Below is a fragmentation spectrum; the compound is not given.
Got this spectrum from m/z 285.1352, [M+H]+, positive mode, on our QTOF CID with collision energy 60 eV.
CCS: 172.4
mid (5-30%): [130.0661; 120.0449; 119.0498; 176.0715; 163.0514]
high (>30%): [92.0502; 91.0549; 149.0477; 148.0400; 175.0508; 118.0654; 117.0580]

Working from [M+H]+: M = 285.1352 - 1.0073 = 284.1279 Da.
25 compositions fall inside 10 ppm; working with C15H16N4O2 (+2.1 ppm; RDBE 10).
Here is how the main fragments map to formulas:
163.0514 C8H7N2O2+, loss of C7H10N2
148.0400 C8H6NO2+, loss of C7H11N3
120.0449 C7H6NO+, loss of C8H11N3O
92.0502 C6H6N+, loss of C9H11N3O2
Which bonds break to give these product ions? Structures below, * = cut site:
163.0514 *Nc1ccc2c(c1)oc(=O)n2C
148.0400 *c1ccc2c(c1)oc(=O)n2C
Annotation: Cc1nc(C)nc(Nc2ccc3c(c2)oc(=O)n3C)c1C, C15H16N4O2
